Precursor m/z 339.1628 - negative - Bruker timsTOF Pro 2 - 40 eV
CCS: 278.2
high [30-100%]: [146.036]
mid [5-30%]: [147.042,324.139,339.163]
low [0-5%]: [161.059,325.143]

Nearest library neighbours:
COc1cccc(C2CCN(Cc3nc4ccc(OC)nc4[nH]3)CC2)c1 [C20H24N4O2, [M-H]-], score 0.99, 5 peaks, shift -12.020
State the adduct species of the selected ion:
[M-H]-
Mass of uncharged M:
340.1699
Elemental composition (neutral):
C19H21FN4O
Which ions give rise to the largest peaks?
324.139 C18H17FN4O-, 146.036 C7H4N3O-
Q: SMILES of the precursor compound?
COc1ccc2nc(CN3CCC(c4cccc(F)c4)CC3)[nH]c2n1
